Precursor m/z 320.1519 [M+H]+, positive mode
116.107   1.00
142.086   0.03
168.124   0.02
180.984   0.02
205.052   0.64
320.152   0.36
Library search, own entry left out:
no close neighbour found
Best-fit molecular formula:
C15H18FN5O2
SMILES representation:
CC1COCCCN1C(=O)Nc1ccn(-c2ncccc2F)n1
Instrument:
Orbitrap ID-X
CE:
NCE 20%
